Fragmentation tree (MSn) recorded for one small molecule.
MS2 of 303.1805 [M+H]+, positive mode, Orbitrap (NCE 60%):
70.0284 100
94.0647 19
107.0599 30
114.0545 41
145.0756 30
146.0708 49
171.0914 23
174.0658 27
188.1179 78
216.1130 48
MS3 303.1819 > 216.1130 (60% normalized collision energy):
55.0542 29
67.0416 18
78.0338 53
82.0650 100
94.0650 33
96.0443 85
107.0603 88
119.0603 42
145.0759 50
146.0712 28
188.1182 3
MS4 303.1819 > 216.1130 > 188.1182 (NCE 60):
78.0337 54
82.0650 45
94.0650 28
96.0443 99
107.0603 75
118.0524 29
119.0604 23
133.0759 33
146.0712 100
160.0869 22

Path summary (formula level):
C16H23N4O2+ -(C4H9NO)-> C12H14N3O+ -(CO)-> C11H14N3+
formula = C16H22N4O2
smiles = O=C(N1CCOCC1)N1CCC2CN(c3ccccn3)CC21
